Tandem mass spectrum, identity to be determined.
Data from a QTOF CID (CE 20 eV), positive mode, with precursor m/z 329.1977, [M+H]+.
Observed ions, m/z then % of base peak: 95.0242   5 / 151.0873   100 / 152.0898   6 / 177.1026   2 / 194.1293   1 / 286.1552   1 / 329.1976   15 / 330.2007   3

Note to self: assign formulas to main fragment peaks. 151.0873 C8H11N2O+, 95.0242 C4H3N2O+. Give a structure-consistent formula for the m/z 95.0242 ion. C4H3N2O+. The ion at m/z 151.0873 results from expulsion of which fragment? C10H14N2O. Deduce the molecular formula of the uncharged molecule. C18H24N4O2. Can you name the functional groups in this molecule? amide; phenol; aniline nitrogen; benzene ring; piperazine; pyrazole. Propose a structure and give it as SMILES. CC(C)Cn1cc(C(=O)N2CCN(c3ccc(O)cc3)CC2)cn1.
